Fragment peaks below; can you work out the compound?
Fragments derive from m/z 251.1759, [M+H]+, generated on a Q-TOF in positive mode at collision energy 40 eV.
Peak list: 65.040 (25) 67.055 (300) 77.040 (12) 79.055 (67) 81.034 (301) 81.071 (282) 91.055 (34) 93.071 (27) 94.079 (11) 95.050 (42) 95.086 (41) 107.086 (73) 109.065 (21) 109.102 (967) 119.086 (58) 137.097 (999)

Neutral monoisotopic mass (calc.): 250.1681. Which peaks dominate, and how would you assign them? 137.097 C9H13O+, 109.102 C8H13+, 81.071 C6H9+, 81.034 C5H5O+, 67.055 C5H7+. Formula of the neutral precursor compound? C14H22N2O2. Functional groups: amide; lactam. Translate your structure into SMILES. CN(C(=O)C1=CCC(C)(C)CC1)C1CCNC1=O. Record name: N,4,4-trimethyl-N-(2-oxopyrrolidin-3-yl)cyclohex-1-ene-1-carboxamide.
